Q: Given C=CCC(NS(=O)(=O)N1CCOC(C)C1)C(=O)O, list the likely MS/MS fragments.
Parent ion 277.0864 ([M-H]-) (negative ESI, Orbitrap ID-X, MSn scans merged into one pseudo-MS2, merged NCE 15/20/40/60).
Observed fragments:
strong (>30%): 63.9623 [O2S-] 64.9700 [HO2S-] 68.0503 [C4H6N-] 176.0015 [C5H6NO4S-]
medium (5-30%): 66.0346 [C4H4N-] 132.0120 [C4H6NO2S-] 277.0856 [C10H17N2O5S-]
weak (<5%): 79.9572 [O3S-] 148.0072 [C4H6NO3S-]
